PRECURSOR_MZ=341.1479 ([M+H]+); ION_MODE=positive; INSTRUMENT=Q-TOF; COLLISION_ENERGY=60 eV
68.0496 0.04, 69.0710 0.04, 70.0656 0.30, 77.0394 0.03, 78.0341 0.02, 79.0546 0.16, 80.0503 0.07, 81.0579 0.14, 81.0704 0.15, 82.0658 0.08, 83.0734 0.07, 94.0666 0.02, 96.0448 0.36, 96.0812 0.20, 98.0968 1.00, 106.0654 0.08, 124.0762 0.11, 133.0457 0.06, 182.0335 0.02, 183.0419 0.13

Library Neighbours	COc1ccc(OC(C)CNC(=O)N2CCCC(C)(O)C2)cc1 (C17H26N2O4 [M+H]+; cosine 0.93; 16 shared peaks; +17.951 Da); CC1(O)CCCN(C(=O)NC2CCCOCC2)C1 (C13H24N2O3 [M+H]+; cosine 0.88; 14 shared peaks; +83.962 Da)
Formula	C17H19F3N2O2
Precursor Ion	C17H20F3N2O2+
Name	3-hydroxy-3-methyl-N-{3-[3-(trifluoromethyl)phenyl]prop-2-yn-1-yl}piperidine-1-carboxamide
Smiles	CC1(O)CCCN(C(=O)NCC#Cc2cccc(C(F)(F)F)c2)C1
